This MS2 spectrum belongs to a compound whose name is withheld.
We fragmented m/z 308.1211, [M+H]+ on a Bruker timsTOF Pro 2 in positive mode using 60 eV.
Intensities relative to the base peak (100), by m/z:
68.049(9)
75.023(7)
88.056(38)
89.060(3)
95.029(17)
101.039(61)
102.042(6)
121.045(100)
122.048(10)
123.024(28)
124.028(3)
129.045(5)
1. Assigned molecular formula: C15H15F2N3O2
2. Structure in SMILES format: NC(=O)C1CC(F)CN1Cc1ncc(-c2cccc(F)c2)o1
